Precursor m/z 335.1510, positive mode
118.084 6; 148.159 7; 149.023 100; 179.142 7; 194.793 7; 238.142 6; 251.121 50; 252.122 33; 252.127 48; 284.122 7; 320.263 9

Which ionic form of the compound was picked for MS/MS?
[M+H]+
What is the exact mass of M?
334.1441
Possible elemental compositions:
C16H27FO2S2 (+0.2 ppm), C16H19FN4O3 (-1.2 ppm), C8H21ClF2N8O2 (-2.0 ppm); 57 CHNOPSFCl formulas within 10 ppm
Based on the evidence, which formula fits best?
C16H19FN4O3
Interpreted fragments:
252.127 C13H17FN2O2+, 251.121 C13H16FN2O2+
double_bond_equivalents:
9
Name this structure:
2-(2-fluorophenoxy)-1-[4-methyl-3-(3-methyl-1,2,4-oxadiazol-5-yl)piperazin-1-yl]ethan-1-one
Tentative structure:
Cc1noc(C2CN(C(=O)COc3ccccc3F)CCN2C)n1
Which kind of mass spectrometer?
Bruker timsTOF Pro 2
CE:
20 eV
CCS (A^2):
252.8
